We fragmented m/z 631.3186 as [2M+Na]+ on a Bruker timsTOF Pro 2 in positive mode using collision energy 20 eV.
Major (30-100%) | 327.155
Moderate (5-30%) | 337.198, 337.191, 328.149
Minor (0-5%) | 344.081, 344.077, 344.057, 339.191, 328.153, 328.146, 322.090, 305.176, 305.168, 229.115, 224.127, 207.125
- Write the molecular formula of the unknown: C14H20N6O2
- Please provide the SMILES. n1cc(N2CCN(C(C)c3nc(CC)no3)CC2=O)cn1C
